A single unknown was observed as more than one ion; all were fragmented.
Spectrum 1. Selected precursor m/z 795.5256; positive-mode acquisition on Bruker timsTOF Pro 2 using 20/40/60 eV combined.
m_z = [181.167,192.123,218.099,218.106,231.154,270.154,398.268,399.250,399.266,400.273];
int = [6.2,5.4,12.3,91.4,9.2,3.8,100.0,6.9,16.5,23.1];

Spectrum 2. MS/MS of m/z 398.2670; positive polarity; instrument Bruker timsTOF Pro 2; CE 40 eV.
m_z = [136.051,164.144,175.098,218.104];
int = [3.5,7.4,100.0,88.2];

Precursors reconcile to 397.2592 from 795.5256 as [2M+H]+, 397.2597 from 398.2670 as [M+H]+.
1. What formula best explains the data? C21H31N7O
2. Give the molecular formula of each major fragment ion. from the [M+H]+ precursor, 218.104 C10H12N5O+, 175.098 C9H11N4+, 164.144 C11H18N+, 136.051 C6H6N3O+
3. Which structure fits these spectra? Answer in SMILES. Cn1ccnc1C(NC(=O)NCC1(N)C2CC3CC(C2)CC1C3)c1nccn1C
4. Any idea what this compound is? 1-[(2-aminoadamantan-2-yl)methyl]-3-[bis(1-methyl-1H-imidazol-2-yl)methyl]urea
